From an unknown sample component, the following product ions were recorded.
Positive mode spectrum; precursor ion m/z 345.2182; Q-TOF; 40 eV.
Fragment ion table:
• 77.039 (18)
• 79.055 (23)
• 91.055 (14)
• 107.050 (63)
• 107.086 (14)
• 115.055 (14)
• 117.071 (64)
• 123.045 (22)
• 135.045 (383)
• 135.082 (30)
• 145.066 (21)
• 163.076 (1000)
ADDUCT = [M+H]+
NEUTRAL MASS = 344.2100
FRAGMENTS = 163.076 C10H11O2+, 135.082 C9H11O+, 135.045 C8H7O2+, 117.071 C9H9+, 107.050 C7H7O+
FORMULA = C20H28N2O3
GROUPS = amide; secondary amine; benzene ring; pyrrolidine
SMILES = O=C(C1CCCC1)N1CCC(NCc2cccc3c2OCCCO3)C1
